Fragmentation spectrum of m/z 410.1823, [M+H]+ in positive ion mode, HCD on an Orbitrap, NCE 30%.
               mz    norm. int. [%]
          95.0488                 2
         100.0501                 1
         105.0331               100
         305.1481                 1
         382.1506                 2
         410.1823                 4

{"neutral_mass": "409.1750", "candidate_formulas": "C21H23N5O4 (0.0 ppm), C20H31Cl2F2NO (-0.1 ppm), C16H23F4N5O3 (+3.2 ppm), C10H26ClF2N9O4 (-3.4 ppm); 54 CHNOPSFCl formulas within 5 ppm", "formula": "C21H23N5O4", "groups": "amide, aniline nitrogen, benzene ring", "smiles": "CCOc1cc(Nc2nc(=O)[nH]nc2C)c(OCC)cc1NC(=O)c1ccccc1"}
